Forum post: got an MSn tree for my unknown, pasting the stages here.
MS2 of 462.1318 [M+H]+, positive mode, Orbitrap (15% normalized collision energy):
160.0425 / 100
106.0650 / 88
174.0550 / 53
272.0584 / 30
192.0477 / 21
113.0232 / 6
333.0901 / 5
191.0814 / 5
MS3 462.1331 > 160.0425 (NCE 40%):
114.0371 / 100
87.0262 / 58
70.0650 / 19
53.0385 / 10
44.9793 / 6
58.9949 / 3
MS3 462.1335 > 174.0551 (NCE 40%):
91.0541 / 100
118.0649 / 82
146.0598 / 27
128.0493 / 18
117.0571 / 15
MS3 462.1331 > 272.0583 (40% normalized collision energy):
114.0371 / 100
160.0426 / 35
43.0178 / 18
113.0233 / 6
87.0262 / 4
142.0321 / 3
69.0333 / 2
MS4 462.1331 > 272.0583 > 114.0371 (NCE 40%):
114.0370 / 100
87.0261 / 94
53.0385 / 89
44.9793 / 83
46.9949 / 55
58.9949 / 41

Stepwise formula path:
C21H24N3O7S+ -(C15H14N2O5)-> C6H10NO2S+
C21H24N3O7S+ -(C11H16N2O5S)-> C10H8NO2+
C21H24N3O7S+ -(C10H10N2O2)-> C11H14NO5S+ -(C6H6O5)-> C5H8NS+
formula	C21H23N3O7S
name	Lenampicillin
smiles	Cc1oc(=O)oc1COC(=O)C1N2C(=O)C(NC(=O)C(N)c3ccccc3)C2SC1(C)C
